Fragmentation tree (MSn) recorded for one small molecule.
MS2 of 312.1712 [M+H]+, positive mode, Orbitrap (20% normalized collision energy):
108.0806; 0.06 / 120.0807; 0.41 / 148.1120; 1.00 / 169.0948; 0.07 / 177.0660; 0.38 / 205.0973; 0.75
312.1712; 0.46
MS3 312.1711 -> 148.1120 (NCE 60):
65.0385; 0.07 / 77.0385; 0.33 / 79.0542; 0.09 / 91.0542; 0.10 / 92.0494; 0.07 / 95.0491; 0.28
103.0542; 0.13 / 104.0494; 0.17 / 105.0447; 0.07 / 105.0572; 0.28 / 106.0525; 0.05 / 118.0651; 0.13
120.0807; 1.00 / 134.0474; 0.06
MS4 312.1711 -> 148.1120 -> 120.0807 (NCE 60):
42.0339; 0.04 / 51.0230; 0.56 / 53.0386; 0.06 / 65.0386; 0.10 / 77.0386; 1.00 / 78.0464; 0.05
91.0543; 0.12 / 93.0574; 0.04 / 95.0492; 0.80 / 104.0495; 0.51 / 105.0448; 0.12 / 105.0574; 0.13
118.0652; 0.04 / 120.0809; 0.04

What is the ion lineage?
C18H22N3O2+ -(C8H8N2O2)-> C10H14N+ -(C2H4)-> C8H10N+
formula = C18H21N3O2
smiles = CN(CCCNc1cccc2c1NC(=O)CO2)c1ccccc1
